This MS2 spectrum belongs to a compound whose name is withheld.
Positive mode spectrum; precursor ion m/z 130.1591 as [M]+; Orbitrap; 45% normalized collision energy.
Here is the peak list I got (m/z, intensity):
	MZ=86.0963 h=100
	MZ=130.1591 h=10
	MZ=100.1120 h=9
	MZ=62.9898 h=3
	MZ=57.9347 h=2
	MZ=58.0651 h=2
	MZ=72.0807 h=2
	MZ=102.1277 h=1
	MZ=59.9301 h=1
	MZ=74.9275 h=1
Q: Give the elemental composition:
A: C8H20N+
Q: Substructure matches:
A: quaternary ammonium
Q: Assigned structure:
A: CC[N+](CC)(CC)CC
Q: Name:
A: Tetraethylammonium
Q: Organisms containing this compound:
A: Allium sativum
